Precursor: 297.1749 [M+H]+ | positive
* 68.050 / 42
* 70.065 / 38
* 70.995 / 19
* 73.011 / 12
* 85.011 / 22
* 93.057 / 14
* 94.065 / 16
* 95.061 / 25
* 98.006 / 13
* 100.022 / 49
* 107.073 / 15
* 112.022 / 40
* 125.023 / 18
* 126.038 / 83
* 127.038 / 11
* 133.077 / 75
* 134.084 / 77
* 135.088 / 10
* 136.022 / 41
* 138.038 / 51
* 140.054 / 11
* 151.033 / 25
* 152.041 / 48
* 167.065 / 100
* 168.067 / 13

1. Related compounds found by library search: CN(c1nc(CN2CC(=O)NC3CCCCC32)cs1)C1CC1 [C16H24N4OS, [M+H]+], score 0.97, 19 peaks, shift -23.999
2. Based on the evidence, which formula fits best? C14H24N4OS
3. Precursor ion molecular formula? C14H25N4OS+
4. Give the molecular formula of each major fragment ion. 167.065 C8H11N2S+; 152.041 C7H8N2S+; 138.038 C7H8NS+; 100.022 C4H6NS+; 68.050 C4H6N+
5. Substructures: amide; tertiary amine; thiazole
6. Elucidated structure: NC(=O)CN(Cc1csc(N(C)C2CC2)n1)CC(C)C
7. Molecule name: 2-[({2-[cyclopropyl(methyl)amino]-1,3-thiazol-4-yl}methyl)(2-methylpropyl)amino]acetamide
8. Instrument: Bruker timsTOF Pro 2
9. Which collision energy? 40 eV
10. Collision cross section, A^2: 166.2
